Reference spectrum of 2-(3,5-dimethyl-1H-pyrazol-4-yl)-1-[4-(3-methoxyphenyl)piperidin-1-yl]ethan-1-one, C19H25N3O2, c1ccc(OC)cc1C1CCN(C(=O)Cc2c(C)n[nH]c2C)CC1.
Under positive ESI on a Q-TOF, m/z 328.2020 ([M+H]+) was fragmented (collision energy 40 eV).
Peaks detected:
strong (>30%): 109.076 [C6H9N2+] 192.139 [C12H18NO+]
medium (5-30%): 84.081 [C5H10N+] 137.071 [C7H9N2O+]
CCS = 194.2
